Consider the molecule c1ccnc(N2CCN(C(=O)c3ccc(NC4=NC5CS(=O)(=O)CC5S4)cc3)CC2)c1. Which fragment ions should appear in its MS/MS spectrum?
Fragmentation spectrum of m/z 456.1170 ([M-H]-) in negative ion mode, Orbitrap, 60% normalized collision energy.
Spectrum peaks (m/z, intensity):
DOMINANT (>30%) at m/z 307.156.
INTERMEDIATE (5-30%) at m/z 57.975 [CNS-], 63.962 [O2S-], 78.985 [CH3O2S-], 280.145.
MINOR (<5%) at m/z 162.103 [C9H12N3-], 187.087.
